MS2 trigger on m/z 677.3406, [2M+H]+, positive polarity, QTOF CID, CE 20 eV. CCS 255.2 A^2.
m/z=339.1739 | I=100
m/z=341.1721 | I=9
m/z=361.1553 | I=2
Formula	C17H26N2O3S
Fragments	339.1739 C17H27N2O3S+
